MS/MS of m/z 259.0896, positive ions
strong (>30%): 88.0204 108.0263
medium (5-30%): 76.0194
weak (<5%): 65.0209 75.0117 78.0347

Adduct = [M+H]+
Candidate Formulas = C14H14N2OS (-1.4 ppm), C11H12F2N2O3 (+2.8 ppm), C9H14F4N2S (+3.6 ppm), C11H15FN2O2S (-5.8 ppm), C6H13ClF2N6O (+6.1 ppm); 26 CHNOPSFCl formulas within 10 ppm
Formula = C11H12F2N2O3
Smiles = CCN(CC(F)F)C(=O)c1ccnc(C(=O)O)c1
Name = 4-[(2,2-difluoroethyl)(ethyl)carbamoyl]pyridine-2-carboxylic acid
Instrument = Bruker timsTOF Pro 2
Collision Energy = 60 eV
Ccs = 156.4
